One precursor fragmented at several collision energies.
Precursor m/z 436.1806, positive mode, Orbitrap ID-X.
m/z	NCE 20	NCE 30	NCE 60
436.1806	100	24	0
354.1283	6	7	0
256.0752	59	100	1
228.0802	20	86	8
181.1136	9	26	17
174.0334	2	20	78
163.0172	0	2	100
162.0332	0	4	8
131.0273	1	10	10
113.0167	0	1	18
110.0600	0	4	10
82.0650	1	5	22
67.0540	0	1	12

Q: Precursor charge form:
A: [M+H]+
Q: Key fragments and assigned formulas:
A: 256.0752 C10H14N3O3S+, 228.0802 C9H14N3O2S+, 181.1136 C10H14FN2+, 174.0334 C5H8N3O2S+, 110.0600 C6H8NO+, 82.0650 C5H8N+, 67.0540 C5H7+
Q: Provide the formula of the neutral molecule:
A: C20H26FN5O3S
Q: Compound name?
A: 1-(4-FLUOROPHENYL)-4-{1-[(1-METHYL-1H-IMIDAZOL-4-YL)SULFONYL]PIPERIDINE-4-CARBONYL}PIPERAZINE
Q: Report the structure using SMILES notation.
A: Cn1cnc(S(=O)(=O)N2CCC(C(=O)N3CCN(c4ccc(F)cc4)CC3)CC2)c1
